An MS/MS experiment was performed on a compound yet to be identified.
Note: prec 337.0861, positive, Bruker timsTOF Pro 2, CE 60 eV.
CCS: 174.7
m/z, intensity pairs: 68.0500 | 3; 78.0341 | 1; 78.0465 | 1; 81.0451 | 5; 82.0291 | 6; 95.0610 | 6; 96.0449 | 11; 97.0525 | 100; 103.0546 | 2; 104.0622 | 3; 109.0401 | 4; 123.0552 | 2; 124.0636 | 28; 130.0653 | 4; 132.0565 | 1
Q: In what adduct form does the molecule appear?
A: [M+H]+
Q: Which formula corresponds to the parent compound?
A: C15H16N2O5S
Q: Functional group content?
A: carboxylic acid; aniline nitrogen; sulfonamide; benzene ring; pyridine
Q: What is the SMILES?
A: Cc1cc(C)c(S(=O)(=O)Nc2ccc(=O)n(C)c2)cc1C(=O)O
